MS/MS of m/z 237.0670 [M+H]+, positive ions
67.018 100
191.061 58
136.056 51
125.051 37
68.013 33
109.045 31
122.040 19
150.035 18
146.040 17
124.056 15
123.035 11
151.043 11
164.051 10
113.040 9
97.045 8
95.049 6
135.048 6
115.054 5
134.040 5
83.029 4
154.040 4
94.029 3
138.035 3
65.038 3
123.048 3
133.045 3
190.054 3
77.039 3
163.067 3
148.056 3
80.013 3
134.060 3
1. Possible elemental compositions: C11H9FN2O3 (0.0 ppm), C9H11F3N2S (+0.9 ppm), C12H13O3P (-2.1 ppm), C8H10F2N2O4 (-4.8 ppm), C14H8N2O2 (+4.9 ppm); 12 CHNOPSFCl formulas within 5 ppm
2. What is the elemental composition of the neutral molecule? C11H9FN2O3
3. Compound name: 2-[1-(4-fluorophenyl)-5-oxo-2,5-dihydro-1H-pyrazol-3-yl]acetic acid
4. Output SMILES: O=C(O)Cc1cc(=O)n(-c2ccc(F)cc2)[nH]1
5. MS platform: Orbitrap ID-X
6. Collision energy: NCE 60%
